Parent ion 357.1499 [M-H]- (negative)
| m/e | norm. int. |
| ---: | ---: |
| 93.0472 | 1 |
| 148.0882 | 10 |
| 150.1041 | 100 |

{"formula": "C19H23ClN4O", "fragments": "150.1041 C8H12N3-; 148.0882 C8H10N3-", "smiles": "O=C(NC1CC(c2ccc(Cl)cc2)C1)N1CCC(c2ccn[nH]2)CC1", "instrument": "Bruker timsTOF Pro 2", "collision_energy": "40 eV", "ccs": "187.2"}
